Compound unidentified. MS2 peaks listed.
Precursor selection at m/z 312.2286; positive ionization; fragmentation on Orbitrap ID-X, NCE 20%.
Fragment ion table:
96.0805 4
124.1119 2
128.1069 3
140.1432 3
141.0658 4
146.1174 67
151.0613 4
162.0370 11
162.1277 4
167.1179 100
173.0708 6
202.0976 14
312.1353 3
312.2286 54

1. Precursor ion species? [M+H]+
2. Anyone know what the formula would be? C16H29N3O3
3. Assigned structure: COCC1(O)CCN(C(=O)NC2CCN(C3CC3)CC2)CC1
